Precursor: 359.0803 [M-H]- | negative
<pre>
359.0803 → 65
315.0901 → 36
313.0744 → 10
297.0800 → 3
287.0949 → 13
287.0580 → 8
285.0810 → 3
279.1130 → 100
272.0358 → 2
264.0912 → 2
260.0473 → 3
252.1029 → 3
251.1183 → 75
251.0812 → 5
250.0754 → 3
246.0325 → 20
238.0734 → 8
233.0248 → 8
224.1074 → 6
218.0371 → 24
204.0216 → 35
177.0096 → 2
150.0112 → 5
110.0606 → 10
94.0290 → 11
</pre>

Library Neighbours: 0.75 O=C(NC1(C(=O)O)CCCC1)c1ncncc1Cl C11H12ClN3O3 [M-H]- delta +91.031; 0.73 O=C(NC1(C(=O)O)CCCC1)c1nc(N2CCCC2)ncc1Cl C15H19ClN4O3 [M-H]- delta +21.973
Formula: C18H17ClN2O4
Groups: carboxylic acid; amide; benzene ring; pyridine; aryl chloride
Smiles: CC(C(=O)O)N(C(=O)c1ccc(Oc2ccncc2)c(Cl)c1)C1CC1
Instrument: Bruker timsTOF Pro 2
Collision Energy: 20 eV
Ccs: 204.9
